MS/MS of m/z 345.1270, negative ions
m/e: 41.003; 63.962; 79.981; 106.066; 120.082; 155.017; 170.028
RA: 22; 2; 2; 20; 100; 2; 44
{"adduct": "[M-H]-", "candidate_formulas": "C10H18N8O6 (-1.9 ppm), C18H22N2O3S (-2.4 ppm), C12H27ClN2O5S (+3.9 ppm), C13H25F2O6P (-4.1 ppm); 40 CHNOPSFCl formulas within 5 ppm", "formula": "C18H22N2O3S", "smiles": "Cc1ccc(S(=O)(=O)NCCC(=O)Nc2c(C)cccc2C)cc1", "instrument": "Orbitrap ID-X", "collision_energy": "60% (normalized)"}
